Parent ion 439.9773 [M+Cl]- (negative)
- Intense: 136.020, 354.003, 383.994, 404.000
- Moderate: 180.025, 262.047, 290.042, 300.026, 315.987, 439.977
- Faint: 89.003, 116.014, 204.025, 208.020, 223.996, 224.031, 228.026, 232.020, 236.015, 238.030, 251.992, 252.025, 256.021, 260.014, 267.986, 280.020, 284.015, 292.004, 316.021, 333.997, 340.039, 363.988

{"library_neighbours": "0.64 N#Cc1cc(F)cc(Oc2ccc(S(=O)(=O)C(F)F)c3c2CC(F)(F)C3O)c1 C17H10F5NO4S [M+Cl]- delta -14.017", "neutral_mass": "405.0094", "candidate_formulas": "C13H10Cl2F5N3O2 (+2.2 ppm), C16H8F5NO4S (-3.8 ppm), C10H16ClF4NO5S2 (-3.8 ppm), C11H6ClF6N5O3 (+3.9 ppm); 110 CHNOPSFCl formulas within 5 ppm", "formula": "C16H8F5NO4S", "fragments": "404.000 C16H7F5NO4S-, 383.994 C16H6F4NO4S-, 136.020 C7H3FNO-", "name": "HIF-2alpha-IN-1", "smiles": "N#Cc1cc(F)cc(Oc2ccc3c(c2C(F)F)C(O)C(F)(F)S3(=O)=O)c1", "instrument": "Orbitrap ID-X, MSn scans merged into one pseudo-MS2", "collision_energy": "merged NCE 15/20/40/60"}
